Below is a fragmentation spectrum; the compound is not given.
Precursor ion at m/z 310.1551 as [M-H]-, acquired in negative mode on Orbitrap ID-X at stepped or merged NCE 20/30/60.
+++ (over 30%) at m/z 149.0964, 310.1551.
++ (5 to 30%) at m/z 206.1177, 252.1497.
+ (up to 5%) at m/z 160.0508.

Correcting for [M-H]-, the parent compound comes out at 310.1551 + 1.0073 = 311.1624 Da.
How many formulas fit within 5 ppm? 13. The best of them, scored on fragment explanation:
C8H19F2N9O2 -1.9 ppm, 98%
C18H21N3O2 -3.2 ppm, 100%
C9H23FN7O2P -3.6 ppm, 98%
Going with C18H21N3O2 here - most fragments fit it, -3.2 ppm off, RDBE 10.
Subformula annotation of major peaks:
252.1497 C16H18N3-, loss of C2H2O2
206.1177 C12H16NO2-, loss of C6H4N2
149.0964 C10H13O-, loss of C8H7N3O
Verdict: 2-(2-tert-butylphenoxy)-N'-(4-pyridinylmethylene)acetohydrazide, formula C18H21N3O2, SMILES CC(C)(C)c1ccccc1OCC(=O)NN=Cc1ccncc1.
